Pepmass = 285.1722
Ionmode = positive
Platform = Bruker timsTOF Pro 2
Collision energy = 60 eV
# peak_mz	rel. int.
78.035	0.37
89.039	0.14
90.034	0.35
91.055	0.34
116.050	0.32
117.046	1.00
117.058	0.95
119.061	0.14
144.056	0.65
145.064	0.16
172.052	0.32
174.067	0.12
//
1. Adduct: [M+H]+
2. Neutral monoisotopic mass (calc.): 284.1637
3. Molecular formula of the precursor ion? C16H21N4O+
4. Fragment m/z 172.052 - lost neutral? C7H15N
5. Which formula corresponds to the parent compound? C16H20N4O
6. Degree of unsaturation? 9
7. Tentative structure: CN(C(=O)c1ccc(-n2cccn2)nc1)C1CCCCC1
